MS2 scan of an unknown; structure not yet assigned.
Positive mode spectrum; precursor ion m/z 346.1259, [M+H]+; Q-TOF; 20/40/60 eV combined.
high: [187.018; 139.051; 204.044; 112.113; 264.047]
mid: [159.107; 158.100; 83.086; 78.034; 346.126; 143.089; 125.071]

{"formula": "C14H23N3O3S2", "smiles": "CCC1(CC)CN(S(=O)(=O)c2cc(C(N)=O)n(C)c2)CCS1"}
